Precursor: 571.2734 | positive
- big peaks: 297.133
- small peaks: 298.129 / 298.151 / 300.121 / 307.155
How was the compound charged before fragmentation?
[2M+Na]+
Which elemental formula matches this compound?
C14H18N4O2
Fragmentation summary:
297.133 C14H18N4NaO2+
Which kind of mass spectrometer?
Bruker timsTOF Pro 2
Which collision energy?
40 eV
Collision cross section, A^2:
234.4
